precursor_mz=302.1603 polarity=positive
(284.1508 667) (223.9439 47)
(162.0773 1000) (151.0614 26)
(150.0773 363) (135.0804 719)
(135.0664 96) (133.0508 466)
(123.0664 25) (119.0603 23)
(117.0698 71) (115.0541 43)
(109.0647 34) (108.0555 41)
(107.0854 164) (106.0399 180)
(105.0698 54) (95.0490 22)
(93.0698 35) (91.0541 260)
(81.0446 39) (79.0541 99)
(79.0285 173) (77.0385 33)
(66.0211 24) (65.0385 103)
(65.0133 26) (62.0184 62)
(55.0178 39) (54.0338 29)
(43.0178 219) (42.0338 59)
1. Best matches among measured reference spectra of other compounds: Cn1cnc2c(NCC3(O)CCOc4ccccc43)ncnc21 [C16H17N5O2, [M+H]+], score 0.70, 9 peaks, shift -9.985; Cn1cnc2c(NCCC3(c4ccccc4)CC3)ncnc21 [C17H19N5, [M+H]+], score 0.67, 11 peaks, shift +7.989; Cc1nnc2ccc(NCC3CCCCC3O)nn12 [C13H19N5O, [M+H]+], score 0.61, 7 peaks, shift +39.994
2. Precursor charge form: [M+H]+
3. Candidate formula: C15H19N5O2
4. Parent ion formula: C15H20N5O2+
5. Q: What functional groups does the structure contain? alcohol; furan; imidazole; pyrimidine
6. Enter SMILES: Cc1cc(C(O)CCNc2ncnc3c2ncn3C)c(C)o1
7. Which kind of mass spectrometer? Orbitrap ID-X, MSn scans merged into one pseudo-MS2
8. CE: merged NCE 15/20/40/60
